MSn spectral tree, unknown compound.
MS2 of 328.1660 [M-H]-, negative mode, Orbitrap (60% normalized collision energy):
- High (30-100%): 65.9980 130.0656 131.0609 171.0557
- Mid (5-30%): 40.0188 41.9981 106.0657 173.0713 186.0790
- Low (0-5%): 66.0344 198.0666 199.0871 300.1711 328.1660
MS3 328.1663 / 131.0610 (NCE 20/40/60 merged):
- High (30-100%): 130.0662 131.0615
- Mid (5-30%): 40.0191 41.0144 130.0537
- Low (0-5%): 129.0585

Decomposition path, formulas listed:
C18H22N3O3-, minus C10H15NO3 gives C8H7N2-
FORMULA	C18H23N3O3
SMILES	CCC1(C)COCCN1C(=O)c1cc(=O)n(-c2ccc(C)cc2)[nH]1
